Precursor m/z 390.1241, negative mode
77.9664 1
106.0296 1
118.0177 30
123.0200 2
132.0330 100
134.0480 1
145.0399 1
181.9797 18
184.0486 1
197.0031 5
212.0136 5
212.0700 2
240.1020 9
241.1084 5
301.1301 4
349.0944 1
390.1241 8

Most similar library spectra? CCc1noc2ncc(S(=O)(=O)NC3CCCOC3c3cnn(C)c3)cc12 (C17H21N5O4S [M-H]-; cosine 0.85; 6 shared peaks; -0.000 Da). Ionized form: [M-H]-. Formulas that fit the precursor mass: C17H21N5O4S (-0.1 ppm), C13H22F4N3O4P (+7.6 ppm), C19H19F2N3O4 (-7.6 ppm), C19H25ClF3NS (-8.8 ppm); 124 CHNOPSFCl formulas within 10 ppm. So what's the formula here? C17H21N5O4S. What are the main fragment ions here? 212.0136 C7H6N3O3S-; 197.0031 C7H5N2O3S-. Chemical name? N-[(2R,3S)-2-(1-ethyl-1H-pyrazol-4-yl)oxan-3-yl]-3-methyl-[1,2]oxazolo[5,4-b]pyridine-5-sulfonamide. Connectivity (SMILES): O=S(=O)(NC1CCCOC1c1cnn(CC)c1)c1cnc2onc(C)c2c1. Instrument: Bruker timsTOF Pro 2. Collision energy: 40 eV. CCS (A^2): 187.6.
